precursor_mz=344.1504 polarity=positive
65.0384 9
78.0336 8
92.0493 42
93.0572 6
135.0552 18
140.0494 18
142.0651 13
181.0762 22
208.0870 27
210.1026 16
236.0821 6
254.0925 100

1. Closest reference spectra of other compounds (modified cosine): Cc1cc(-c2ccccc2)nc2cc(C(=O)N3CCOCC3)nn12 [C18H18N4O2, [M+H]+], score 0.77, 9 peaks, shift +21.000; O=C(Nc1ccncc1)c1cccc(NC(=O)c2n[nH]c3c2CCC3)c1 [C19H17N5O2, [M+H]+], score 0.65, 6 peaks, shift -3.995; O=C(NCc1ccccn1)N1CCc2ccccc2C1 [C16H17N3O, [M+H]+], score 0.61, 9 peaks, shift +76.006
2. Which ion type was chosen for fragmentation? [M+H]+
3. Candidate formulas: C20H17N5O (-0.5 ppm), C10H26N5O4PS (-3.5 ppm), C17H23F2NO2S (+4.0 ppm); 25 CHNOPSFCl formulas within 5 ppm
4. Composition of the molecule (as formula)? C20H17N5O
5. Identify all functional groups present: amide, benzene ring, pyridine, pyrazole, pyrimidine
6. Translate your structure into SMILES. Cc1cc(-c2ccccc2)nc2cc(C(=O)NCc3cccnc3)nn12
7. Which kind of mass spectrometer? Orbitrap ID-X
8. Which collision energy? NCE 60%
